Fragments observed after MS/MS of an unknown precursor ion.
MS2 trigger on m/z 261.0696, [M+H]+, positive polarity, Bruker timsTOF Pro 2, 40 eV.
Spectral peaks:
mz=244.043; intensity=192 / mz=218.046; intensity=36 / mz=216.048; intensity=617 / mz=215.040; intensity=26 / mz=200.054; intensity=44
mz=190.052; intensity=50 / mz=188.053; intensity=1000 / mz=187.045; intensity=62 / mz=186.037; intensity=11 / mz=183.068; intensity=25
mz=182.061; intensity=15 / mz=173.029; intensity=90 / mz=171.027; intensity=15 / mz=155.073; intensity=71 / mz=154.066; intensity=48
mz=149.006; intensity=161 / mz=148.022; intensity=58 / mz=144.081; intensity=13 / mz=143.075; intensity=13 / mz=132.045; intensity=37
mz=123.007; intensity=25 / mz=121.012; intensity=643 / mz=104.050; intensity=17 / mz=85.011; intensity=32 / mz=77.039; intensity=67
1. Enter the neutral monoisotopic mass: 260.0619
2. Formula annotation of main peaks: 244.043 C13H10NO2S+, 216.048 C12H10NOS+, 188.053 C11H10NS+
3. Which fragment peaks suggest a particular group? 77.039 = phenyl
4. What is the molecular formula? C13H12N2O2S
5. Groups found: amide; phenol; benzene ring; thiazole
6. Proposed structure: c1c(-c2csc(C3CC3)n2)ccc(O)c1C(N)=O
